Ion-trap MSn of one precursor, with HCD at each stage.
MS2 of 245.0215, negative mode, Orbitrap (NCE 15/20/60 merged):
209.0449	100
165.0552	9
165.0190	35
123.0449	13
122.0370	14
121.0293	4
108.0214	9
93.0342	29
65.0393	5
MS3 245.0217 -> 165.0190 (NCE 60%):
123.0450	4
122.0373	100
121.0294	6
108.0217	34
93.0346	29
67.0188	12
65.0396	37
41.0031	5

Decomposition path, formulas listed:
C10H10ClO5- -(C2H5ClO)-> C8H5O4-
- Adduct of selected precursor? [M+Cl]-
- Write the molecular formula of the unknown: C10H10O5
- NPClassifier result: Shikimates and Phenylpropanoids > Coumarins > Isocoumarins
- Proposed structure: CC1OC(=O)c2c(O)ccc(O)c2C1O
- Isolated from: Paraconiothyrium sporulosum
